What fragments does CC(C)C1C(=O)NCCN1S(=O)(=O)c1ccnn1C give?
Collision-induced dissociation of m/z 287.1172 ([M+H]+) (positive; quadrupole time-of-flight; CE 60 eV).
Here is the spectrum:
71.060 5 C3H7N2+
81.045 24 C4H5N2+
82.053 9 C4H6N2+
83.060 5 C4H7N2+
84.081 100 C5H10N+
95.063 2
97.040 27 C4H5N2O+
97.077 3 C5H9N2+
99.056 3 C4H7N2O+
101.019 3
145.008 14 C4H5N2O2S+
